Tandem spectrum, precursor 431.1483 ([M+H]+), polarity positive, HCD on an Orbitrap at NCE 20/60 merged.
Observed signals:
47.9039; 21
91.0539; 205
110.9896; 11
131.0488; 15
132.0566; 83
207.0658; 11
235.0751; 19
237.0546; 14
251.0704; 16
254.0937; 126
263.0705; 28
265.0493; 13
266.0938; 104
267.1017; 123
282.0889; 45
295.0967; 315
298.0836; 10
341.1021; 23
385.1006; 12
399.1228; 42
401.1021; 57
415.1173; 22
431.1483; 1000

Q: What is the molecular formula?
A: C26H22O6
Q: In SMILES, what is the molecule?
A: COc1ccccc1-c1c(C)oc2cc(OCC(=O)OCc3ccccc3)ccc2c1=O
